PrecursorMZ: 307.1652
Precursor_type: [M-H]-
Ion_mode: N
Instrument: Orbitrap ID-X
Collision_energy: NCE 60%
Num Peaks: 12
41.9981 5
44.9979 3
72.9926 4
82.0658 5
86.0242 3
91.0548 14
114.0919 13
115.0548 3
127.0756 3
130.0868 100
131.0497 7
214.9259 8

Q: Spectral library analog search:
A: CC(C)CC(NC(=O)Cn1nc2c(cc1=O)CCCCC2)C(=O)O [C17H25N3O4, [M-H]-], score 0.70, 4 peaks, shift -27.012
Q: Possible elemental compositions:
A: C16H27ClF2O (+2.0 ppm), C16H24N2O4 (-3.7 ppm), C14H23F3N2O2 (+4.3 ppm); 9 CHNOPSFCl formulas within 5 ppm
Q: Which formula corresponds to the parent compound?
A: C16H24N2O4
Q: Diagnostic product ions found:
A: 41.9981 = cyanate
Q: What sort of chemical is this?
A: Hybrid peptides
Q: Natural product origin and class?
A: Amino acids and Peptides; Small peptides
Q: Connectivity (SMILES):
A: CC(C)CC(NC(=O)C(O)C(N)Cc1ccccc1)C(=O)O
Q: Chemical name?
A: Bestatin
Q: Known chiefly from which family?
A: Streptomycetaceae
